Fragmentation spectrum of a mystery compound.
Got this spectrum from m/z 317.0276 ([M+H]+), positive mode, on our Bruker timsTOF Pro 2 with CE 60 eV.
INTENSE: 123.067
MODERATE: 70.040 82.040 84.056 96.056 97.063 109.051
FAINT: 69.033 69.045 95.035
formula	C11H10ClFN4O2S
smiles	O=S(=O)(c1cc(F)ccc1Cl)N1CCCn2ncnc21
name	4-(2-chloro-5-fluorobenzenesulfonyl)-4H,5H,6H,7H-[1,2,4]triazolo[1,5-a]pyrimidine
